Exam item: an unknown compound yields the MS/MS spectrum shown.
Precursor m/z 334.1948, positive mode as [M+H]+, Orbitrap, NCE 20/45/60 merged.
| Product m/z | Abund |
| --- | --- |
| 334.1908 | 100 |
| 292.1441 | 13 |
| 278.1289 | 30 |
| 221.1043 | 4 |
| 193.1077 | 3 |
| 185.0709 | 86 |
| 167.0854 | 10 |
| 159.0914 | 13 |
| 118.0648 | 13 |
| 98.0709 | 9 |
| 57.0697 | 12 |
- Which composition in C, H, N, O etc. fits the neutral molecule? C18H27N3OS
- What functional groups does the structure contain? amide; tertiary amine; piperazine; thiazole
- Proposed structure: O=C(CC1CCCC1)N1CCN(Cc2nc(C3CC3)cs2)CC1
